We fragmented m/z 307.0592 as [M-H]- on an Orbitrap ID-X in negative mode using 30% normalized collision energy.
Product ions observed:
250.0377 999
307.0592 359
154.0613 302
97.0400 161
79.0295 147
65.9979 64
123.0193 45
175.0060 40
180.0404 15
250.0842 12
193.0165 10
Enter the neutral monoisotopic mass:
308.0676
Formula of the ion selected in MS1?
C13H12ClN4O3-
Interpreted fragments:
154.0613 C6H8N3O2-, 123.0193 C5H3N2O2-, 97.0400 C4H5N2O-, 79.0295 C4H3N2-
m/z 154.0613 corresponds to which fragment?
C6H8N3O2-
Determine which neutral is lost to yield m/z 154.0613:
C7H4ClNO
Write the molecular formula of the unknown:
C13H13ClN4O3
Rings/DBs:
9
List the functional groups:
urea; benzene ring; pyrimidine; aryl chloride
2D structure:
Cn1c(NC(=O)Nc2cccc(Cl)c2)cc(=O)n(C)c1=O
